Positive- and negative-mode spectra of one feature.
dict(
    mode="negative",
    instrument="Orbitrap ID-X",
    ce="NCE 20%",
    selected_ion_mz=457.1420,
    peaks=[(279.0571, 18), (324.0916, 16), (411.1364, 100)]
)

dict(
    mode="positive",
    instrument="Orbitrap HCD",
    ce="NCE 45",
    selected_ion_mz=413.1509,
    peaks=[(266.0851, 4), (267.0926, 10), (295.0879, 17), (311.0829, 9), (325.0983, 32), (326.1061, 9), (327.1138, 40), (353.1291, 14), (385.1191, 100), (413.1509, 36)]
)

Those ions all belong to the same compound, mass 412.1438 from 457.1420 as [M+HCOO]-, 412.1436 from 413.1509 as [M+H]+.
FORMULA	C22H21FN2O5
FRAGMENTS	from the [M+HCOO]- precursor, 411.1364 C22H20FN2O5-; 324.0916 C18H13FN2O3-; 279.0571 C16H8FN2O2-
NAME	ETHYL 2-{[2-(4-FLUOROPHENYL)-6-(2-METHOXYACETAMIDO)QUINOLIN-4-YL]OXY}ACETATE
SMILES	CCOC(=O)COc1cc(-c2ccc(F)cc2)nc2ccc(NC(=O)COC)cc12
